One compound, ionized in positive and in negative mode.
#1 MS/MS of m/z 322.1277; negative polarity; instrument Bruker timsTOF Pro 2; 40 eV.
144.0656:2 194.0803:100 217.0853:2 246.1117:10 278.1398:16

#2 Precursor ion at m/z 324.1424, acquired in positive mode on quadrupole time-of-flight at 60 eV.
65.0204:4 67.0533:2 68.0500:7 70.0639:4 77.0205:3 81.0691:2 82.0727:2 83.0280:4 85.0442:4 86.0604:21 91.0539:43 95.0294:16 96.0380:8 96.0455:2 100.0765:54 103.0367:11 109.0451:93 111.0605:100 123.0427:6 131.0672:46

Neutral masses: 323.1350 from 322.1277 as [M-H]-; 323.1351 from 324.1424 as [M+H]+.
Question: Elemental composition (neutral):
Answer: C14H20F3NO4
Question: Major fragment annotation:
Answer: from the [M-H]- precursor, 278.1398 C13H19F3NO2-; 246.1117 C12H15F3NO-; 194.0803 C8H11F3NO-
Question: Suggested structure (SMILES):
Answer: COC1(C(=O)O)CCN(C(=O)C2CCCC(C(F)(F)F)C2)C1
Question: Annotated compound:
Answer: 3-methoxy-1-[3-(trifluoromethyl)cyclohexanecarbonyl]pyrrolidine-3-carboxylic acid
